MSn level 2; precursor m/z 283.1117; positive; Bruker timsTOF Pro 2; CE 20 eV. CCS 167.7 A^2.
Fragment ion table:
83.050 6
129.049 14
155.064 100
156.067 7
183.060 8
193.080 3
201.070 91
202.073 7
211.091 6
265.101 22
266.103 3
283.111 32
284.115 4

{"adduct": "[M+H]+", "precursor_ion": "C13H19N2O3S+", "formula": "C13H18N2O3S", "smiles": "Cc1nc(NC(=O)C(C)OC(=O)C2CCC2)sc1C"}
